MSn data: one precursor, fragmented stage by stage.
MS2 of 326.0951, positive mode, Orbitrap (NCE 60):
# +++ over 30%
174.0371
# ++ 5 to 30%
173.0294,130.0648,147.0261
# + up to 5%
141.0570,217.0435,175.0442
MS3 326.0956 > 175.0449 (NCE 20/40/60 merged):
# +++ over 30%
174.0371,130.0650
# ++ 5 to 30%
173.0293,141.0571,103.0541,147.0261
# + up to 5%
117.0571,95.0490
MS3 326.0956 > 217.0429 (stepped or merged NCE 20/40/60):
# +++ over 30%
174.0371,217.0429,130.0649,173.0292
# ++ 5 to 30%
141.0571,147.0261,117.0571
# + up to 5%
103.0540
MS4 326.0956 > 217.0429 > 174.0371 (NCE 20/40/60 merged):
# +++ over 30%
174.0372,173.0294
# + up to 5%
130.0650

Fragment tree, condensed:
C17H16N3O2S+ -(C7H7N2O2)-> C10H9NS+
C17H16N3O2S+ -(C6H7NO)-> C11H9N2OS+ -(CHNO)-> C10H8NS+
adduct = [M+H]+
formula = C17H15N3O2S
smiles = O=C(NCc1cccnc1-c1cccs1)c1cc(C2CC2)on1
